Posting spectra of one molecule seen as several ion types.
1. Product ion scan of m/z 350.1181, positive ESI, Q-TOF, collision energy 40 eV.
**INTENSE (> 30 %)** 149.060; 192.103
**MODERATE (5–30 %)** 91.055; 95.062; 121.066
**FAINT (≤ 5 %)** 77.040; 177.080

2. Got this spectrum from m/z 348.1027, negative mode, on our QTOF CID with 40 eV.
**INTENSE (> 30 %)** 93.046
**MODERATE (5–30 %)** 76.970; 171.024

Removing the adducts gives 349.1108 from 350.1181 as [M+H]+, 349.1100 from 348.1027 as [M-H]-.
1. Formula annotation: C16H19N3O4S
2. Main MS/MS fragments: from the [M-H]- precursor, 93.046 C5H5N2-; 76.970 CHO2S-
3. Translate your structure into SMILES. N(CCS(=O)(=O)Nc1ccccn1)C(=O)c1ccc(C)c(OC)c1
4. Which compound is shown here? 3-methoxy-4-methyl-N-{2-[(pyridin-2-yl)sulfamoyl]ethyl}benzamide
